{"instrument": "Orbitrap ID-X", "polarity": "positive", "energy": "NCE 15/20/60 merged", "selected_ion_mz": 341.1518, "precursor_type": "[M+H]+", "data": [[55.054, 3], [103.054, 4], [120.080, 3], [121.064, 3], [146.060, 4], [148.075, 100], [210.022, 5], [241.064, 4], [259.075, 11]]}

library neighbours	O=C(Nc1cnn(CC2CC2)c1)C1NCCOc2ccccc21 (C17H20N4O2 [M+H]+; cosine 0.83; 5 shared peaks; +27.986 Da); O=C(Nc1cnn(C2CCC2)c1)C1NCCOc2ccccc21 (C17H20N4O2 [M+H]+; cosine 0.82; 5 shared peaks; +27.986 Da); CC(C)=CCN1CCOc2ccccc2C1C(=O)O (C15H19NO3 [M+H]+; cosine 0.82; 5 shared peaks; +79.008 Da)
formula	C16H24N2O4S
fragments	259.075 C10H15N2O4S+; 210.022 C9H8NO3S+; 148.075 C9H10NO+
smiles	CN(C1CCCCC1)S(=O)(=O)Nc1cccc(CCC(=O)O)c1
